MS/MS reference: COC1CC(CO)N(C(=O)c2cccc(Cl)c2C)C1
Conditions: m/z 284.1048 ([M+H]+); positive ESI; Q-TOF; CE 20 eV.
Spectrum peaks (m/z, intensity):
82.066,"32" = C5H8N+; 114.092,"296" = C6H12NO+; 125.016,"23" = C7H6Cl+; 153.011,"999" = C8H6ClO+; 266.096,"90" = C14H17ClNO2+; 284.106,"327" = C14H19ClNO3+
